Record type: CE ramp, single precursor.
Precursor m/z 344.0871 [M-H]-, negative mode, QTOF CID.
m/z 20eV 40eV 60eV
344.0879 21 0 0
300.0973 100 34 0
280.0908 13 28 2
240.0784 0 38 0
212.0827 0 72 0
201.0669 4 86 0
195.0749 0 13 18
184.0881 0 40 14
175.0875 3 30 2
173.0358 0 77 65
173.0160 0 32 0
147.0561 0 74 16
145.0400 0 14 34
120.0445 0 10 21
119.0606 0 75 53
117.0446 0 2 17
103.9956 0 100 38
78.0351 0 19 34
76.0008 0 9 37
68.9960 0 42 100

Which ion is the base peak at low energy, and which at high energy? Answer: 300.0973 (C13H13F3N3O2-) and 68.9960 (CF3-), respectively.
Which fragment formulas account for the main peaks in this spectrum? 300.0973 C13H13F3N3O2-; 280.0908 C13H12F2N3O2-; 212.0827 C12H10N3O-; 201.0669 C11H9N2O2-; 195.0749 C7H10F3N2O-; 184.0881 C11H10N3-; 175.0875 C10H11N2O-; 173.0358 C9H5N2O2-
Which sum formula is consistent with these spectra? C14H14F3N3O4
Compound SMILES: O=C(O)c1ccc(C(=O)N2CCCC2C(=O)NCC(F)(F)F)nc1
